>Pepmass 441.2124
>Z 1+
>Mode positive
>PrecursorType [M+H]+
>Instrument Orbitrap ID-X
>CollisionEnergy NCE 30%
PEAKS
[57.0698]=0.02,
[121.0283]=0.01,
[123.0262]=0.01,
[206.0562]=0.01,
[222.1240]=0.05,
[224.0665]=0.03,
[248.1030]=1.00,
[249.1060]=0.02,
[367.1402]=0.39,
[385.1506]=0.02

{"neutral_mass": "440.2060", "formula": "C23H28N4O5", "rdbe": "12", "groups": "ester, amide, benzene ring, pyrimidine", "smiles": "CCCCOC(=O)c1ccc(NC(=O)c2cc3c(=O)n(C)c(=O)n(C)c3n2CCC)cc1"}
